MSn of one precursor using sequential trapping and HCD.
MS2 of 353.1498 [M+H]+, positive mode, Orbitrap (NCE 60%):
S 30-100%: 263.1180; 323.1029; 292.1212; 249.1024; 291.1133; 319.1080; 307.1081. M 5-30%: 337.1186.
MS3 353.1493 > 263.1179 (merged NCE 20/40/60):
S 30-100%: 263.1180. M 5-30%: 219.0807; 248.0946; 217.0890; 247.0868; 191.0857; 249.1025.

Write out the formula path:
C20H21N2O4+ -(C3H6O3)-> C17H15N2O+
Which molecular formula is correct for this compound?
C20H20N2O4
Report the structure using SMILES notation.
COc1cc(-c2cc(-c3cccc(O)c3)cnc2N)cc(OC)c1OC
